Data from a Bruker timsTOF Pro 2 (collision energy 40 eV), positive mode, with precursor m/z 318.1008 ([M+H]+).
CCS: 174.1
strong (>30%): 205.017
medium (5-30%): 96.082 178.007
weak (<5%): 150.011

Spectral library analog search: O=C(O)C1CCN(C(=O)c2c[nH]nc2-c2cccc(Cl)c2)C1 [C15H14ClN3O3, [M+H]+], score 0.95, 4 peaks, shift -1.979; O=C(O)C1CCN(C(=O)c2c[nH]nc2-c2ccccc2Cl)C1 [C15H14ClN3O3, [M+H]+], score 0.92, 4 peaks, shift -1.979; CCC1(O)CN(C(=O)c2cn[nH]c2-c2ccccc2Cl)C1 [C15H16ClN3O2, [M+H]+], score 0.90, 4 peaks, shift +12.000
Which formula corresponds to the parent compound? C16H16ClN3O2
Determine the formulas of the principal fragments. 205.017 C10H6ClN2O+, 96.082 C6H10N+
What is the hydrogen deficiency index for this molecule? 10
Give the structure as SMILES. O=C(c1c[nH]nc1-c1cccc(Cl)c1)N1CC(O)C2(CC2)C1
